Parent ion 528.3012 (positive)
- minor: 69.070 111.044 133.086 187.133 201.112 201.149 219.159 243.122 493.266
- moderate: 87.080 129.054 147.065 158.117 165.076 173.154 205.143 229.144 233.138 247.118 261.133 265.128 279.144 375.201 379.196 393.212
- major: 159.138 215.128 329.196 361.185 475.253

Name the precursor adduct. [M+NH4]+
Monoisotopic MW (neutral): 510.2676
Formulas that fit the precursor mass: C23H42O12 (-0.5 ppm), C23H41F2N2O6P (+0.7 ppm), C17H39Cl2F3N10 (-2.9 ppm), C31H34F4N2 (+3.1 ppm), C35H39ClO (-3.1 ppm); 108 CHNOPSFCl formulas within 5 ppm
Write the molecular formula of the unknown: C23H42O12
Major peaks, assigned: 361.185 C17H29O8+, 215.128 C11H19O4+, 159.138 C9H19O2+
Compound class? Depsipeptides
Candidate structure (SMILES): CCC(C)C(O)C(=O)OC(C(=O)OC(C(=O)OCC(O)C(O)C(O)C(O)CO)C(C)CC)C(C)C
Instrument: Orbitrap ID-X
Collision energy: 20% (normalized)
